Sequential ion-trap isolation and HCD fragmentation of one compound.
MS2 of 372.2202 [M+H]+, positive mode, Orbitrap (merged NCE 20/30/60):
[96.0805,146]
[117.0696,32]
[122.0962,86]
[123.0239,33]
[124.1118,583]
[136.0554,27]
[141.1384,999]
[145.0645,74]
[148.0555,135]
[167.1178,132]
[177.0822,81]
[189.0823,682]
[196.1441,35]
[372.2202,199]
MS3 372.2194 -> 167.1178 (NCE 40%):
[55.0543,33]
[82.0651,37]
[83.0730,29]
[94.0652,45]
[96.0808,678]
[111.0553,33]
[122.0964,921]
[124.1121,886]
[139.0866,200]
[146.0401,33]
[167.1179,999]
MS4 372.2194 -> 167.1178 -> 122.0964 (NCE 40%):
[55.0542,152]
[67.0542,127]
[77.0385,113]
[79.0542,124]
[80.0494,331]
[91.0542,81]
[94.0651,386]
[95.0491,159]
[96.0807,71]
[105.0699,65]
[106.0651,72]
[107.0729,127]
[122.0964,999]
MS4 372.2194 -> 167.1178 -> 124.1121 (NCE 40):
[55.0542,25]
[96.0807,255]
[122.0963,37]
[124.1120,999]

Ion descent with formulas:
C20H27FN5O+ -(C11H12FN3)-> C9H15N2O+ -(CH3NO)-> C8H12N+
C20H27FN5O+ -(C11H12FN3)-> C9H15N2O+ -(CHNO)-> C8H14N+
{"formula": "C20H26FN5O", "smiles": "Cc1nn(-c2ccc(F)cc2)cc1CNC(=O)NC1CCN2CCCCC12"}
